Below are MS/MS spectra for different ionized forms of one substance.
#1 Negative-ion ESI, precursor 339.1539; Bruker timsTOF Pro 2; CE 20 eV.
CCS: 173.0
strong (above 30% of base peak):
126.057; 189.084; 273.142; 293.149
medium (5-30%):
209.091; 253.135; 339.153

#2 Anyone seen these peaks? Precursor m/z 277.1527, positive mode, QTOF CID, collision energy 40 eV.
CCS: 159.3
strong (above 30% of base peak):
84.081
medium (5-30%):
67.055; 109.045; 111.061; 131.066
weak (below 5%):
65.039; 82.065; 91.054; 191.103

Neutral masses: 294.1557 from 339.1539 as [M+HCOO]-; 294.1560 from 277.1527 as [M+H-H2O]+.
- So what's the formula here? C13H21F3N2O2
- Major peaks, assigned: from the [M+H-H2O]+ precursor, 131.066 C7H9F2+; 111.061 C7H8F+; 109.045 C7H6F+; 84.081 C5H10N+; 67.055 C5H7+
- Give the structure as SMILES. CC1(O)CC(NC(=O)NC(C2CCCC2)C(F)(F)F)C1
